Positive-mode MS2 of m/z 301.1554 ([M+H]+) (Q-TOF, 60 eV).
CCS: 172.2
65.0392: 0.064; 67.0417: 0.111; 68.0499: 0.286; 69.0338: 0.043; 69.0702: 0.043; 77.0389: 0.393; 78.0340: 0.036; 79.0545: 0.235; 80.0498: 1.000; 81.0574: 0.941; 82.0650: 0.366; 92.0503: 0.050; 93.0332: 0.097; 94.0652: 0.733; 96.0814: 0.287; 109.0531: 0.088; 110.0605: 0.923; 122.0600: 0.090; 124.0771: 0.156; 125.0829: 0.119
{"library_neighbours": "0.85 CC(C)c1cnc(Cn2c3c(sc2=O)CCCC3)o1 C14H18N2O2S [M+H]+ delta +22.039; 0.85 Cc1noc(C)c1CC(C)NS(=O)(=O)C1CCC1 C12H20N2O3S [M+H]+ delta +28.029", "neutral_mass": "300.1474", "formula": "C17H20N2O3", "fragments": "110.0605 C6H8NO+, 96.0814 C6H10N+, 94.0652 C6H8N+, 82.0650 C5H8N+, 81.0574 C5H7N+, 80.0498 C5H6N+, 77.0389 C6H5+, 68.0499 C4H6N+", "diagnostic_ions": "77.0389 = phenyl", "groups": "amide, benzene ring", "smiles": "CC(C)c1cnc(COc2cccc(NC(=O)C3CC3)c2)o1"}
